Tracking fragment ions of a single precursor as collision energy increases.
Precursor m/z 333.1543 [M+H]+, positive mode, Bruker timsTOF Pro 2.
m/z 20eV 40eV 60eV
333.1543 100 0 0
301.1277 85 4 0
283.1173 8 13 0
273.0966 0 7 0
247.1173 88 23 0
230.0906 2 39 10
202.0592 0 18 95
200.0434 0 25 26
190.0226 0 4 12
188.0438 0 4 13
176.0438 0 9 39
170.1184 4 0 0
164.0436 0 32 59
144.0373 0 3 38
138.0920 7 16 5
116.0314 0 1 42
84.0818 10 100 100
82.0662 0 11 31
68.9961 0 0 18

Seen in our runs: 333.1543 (C14H20F3N4O2+) tops the low-energy scan, 84.0818 (C5H10N+) tops the high-energy scan.
{"formula": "C14H19F3N4O2", "smiles": "COCCC(=O)N1CCC(Nc2ccc(C(F)(F)F)nn2)CC1"}
